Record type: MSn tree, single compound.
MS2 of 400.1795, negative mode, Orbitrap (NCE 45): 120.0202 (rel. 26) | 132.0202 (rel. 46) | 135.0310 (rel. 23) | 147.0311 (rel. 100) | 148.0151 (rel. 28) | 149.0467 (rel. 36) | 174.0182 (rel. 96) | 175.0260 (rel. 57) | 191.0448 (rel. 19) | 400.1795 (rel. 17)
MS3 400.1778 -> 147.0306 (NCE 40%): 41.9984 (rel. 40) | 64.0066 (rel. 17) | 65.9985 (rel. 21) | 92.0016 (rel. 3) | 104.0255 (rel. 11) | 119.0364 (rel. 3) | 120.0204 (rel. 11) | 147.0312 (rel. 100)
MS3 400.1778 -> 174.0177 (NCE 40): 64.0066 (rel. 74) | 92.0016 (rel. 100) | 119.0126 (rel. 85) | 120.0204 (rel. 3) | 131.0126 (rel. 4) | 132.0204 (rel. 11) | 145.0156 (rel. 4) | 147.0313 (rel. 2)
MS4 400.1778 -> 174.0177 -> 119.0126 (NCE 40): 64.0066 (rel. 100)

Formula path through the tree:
C23H22N5O2- -(C17H19NO)-> C6H3N4O-
C23H22N5O2- -(C16H20N)-> C7H2N4O2- -(C2HNO)-> C5HN3O-
Name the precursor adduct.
[M-H]-
Assigned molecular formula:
C23H23N5O2
Annotated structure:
O=C(Cn1ncc2c(=O)[nH]cnc21)NC(CCCc1ccccc1)c1ccccc1
